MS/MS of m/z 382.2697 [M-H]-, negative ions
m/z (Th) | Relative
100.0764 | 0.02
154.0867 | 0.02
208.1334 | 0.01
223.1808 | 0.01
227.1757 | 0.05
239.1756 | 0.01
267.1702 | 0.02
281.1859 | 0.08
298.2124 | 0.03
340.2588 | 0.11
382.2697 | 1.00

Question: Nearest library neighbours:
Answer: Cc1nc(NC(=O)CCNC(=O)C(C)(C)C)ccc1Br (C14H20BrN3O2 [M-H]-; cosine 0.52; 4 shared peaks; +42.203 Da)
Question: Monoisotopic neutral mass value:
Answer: 383.2784
Question: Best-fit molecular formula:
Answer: C20H37N3O4
Question: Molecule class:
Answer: Carboxylic acids and derivatives / Amino acids, peptides, and analogues
Question: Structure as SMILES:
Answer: CCCCC(C=O)NC(=O)C(CC(C)C)NC(=O)C(CC(C)C)NC(C)=O
Question: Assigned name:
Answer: Calpain inhibitor I
Question: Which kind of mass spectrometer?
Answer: Orbitrap ID-X
Question: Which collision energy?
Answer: NCE 20%
